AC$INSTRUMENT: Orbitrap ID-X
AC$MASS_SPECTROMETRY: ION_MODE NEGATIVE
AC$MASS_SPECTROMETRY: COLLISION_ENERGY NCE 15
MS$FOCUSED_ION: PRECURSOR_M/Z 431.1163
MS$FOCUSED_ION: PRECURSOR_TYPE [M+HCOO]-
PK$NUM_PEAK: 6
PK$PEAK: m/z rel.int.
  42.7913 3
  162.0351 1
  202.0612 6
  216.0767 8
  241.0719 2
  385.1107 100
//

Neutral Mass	386.1190
Precursor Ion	C20H17F2N4O5-
Fragments	385.1107 C19H15F2N4O3-
Formula	C19H16F2N4O3
Groups	amide; benzene ring; pyridine; aryl fluoride
Smiles	O=C(Cn1cc(-c2nc(C3CC3)no2)ccc1=O)NCc1ccc(F)cc1F
